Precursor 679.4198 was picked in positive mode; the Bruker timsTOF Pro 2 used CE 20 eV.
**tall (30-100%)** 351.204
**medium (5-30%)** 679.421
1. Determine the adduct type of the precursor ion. [2M+Na]+
2. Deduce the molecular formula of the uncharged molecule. C20H28N2O2
